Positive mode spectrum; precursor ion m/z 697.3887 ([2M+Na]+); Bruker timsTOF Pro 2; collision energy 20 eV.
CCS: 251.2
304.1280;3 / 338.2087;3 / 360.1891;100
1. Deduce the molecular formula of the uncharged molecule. C17H27N3O4
2. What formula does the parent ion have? C34H54N6NaO8+
3. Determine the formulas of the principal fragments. 360.1891 C17H27N3NaO4+
4. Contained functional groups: ester; amide
5. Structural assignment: CC(=O)NC(C)(C)c1noc(C2(CC(=O)OC(C)(C)C)CCC2)n1
